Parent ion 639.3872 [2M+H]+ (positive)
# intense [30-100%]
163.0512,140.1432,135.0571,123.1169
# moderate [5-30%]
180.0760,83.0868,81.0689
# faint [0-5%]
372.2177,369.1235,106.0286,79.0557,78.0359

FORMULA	C17H25N3O3
FRAGMENTS	180.0760 C8H10N3O2+, 163.0512 C8H7N2O2+, 140.1432 C9H18N+, 135.0571 C7H7N2O+, 123.1169 C9H15+, 83.0868 C6H11+, 81.0689 C6H9+, 79.0557 C6H7+
NAME	N-(2-cyclohexyl-2-hydroxypropyl)-2-[(pyridin-3-yl)formamido]acetamide
SMILES	CC(O)(CNC(=O)CNC(=O)c1cccnc1)C1CCCCC1
INSTRUMENT	Bruker timsTOF Pro 2
COLLISION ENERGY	60 eV
CCS	256.4
